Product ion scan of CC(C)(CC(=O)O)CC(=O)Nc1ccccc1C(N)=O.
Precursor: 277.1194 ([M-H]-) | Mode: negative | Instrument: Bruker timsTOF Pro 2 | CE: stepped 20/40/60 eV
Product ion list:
97.0654 13
117.0463 99
135.0566 59
158.0484 10
159.0559 37
215.1186 69
259.1087 100
277.1189 38
